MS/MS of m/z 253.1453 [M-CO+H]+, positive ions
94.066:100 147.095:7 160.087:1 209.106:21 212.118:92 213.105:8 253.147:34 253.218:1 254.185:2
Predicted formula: C16H16N4O. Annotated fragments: 212.118 C13H14N3+, 94.066 C6H8N+. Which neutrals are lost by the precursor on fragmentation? C2H3N (acetonitrile) to 212.118. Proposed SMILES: Cc1ncccc1C(=O)N(CCC#N)Cc1cccnc1. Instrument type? Bruker timsTOF Pro 2. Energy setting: 20 eV. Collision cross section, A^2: 158.0.
